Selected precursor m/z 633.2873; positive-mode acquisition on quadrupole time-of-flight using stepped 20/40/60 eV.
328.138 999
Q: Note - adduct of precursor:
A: [2M+Na]+
Q: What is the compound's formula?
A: C14H19N5O3
